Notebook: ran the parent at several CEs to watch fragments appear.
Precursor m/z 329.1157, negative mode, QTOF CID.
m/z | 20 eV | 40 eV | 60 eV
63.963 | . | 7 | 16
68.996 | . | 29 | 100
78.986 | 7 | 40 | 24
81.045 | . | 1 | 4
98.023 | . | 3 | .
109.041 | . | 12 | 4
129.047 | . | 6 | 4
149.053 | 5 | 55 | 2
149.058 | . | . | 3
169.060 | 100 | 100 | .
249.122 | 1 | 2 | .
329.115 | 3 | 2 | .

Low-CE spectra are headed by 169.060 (C5H8F3N2O-); high-CE spectra are headed by 68.996 (CF3-).
- Adduct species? [M-H]-
- Identify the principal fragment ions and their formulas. 169.060 C5H8F3N2O-; 149.053 C5H7F2N2O-; 78.986 CH3O2S-; 68.996 CF3-; 63.963 O2S-
- From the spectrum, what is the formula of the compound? C12H21F3N2O3S
- Structure, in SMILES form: CN(CC(=O)NCC(F)(F)F)C1CCCCC1S(C)(=O)=O
